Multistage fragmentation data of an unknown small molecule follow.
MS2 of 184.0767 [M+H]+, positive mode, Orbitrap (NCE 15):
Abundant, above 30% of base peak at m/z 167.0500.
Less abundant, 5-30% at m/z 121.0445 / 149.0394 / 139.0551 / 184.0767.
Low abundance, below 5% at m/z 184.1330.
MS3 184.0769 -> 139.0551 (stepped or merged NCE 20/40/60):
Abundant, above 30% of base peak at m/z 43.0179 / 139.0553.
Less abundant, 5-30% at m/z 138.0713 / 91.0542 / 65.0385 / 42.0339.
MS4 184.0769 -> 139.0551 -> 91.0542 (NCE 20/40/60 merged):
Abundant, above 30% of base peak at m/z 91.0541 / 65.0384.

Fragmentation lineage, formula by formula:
C9H11FNO2+ -(CH3NO)-> C8H8FO+ -(CHFO)-> C7H7+
Best-fit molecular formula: C9H10FNO2. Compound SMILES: CC(N)(C(=O)O)c1ccccc1F.
